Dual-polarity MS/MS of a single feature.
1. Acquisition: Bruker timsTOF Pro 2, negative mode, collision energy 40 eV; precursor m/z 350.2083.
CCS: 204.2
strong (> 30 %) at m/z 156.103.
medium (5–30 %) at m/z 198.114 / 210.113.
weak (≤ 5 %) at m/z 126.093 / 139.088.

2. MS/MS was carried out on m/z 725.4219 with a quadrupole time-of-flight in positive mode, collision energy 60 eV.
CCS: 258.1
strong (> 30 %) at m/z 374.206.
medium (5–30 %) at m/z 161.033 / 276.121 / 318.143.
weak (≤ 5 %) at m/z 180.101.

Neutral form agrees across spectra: 351.2156 from 350.2083 as [M-H]-; 351.2163 from 725.4219 as [2M+Na]+.
Q: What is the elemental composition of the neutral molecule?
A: C18H29N3O4
Q: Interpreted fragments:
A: from the [M-H]- precursor, 210.113 C11H16NO3-, 198.114 C10H16NO3-, 156.103 C8H14NO2-, 139.088 C7H11N2O-, 126.093 C7H12NO-
Q: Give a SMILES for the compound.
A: CC(C)(C)c1noc(CCCC(=O)N2CCCC(CCC(=O)O)C2)n1
